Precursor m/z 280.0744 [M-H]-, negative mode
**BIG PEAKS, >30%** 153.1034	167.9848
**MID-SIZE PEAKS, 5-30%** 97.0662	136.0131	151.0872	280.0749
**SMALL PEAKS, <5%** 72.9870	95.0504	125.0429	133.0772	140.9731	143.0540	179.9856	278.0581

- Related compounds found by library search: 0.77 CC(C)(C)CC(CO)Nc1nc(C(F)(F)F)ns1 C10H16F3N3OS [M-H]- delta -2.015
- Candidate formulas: C12H18ClF2NS (+0.1 ppm), C10H14F3N3OS (+2.5 ppm), C11H15F3NO2P (+8.6 ppm), C12H13ClFN5 (-9.5 ppm); 32 CHNOPSFCl formulas within 10 ppm
- Predicted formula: C10H14F3N3OS
- Assigned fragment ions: 179.9856 C4HF3N3S-, 167.9848 C3HF3N3S-, 97.0662 C6H9O-
- Give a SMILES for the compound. OC1CCCCC1CNc1nc(C(F)(F)F)ns1
- MS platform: Bruker timsTOF Pro 2
- Which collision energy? 40 eV
- Collision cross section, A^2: 158.6
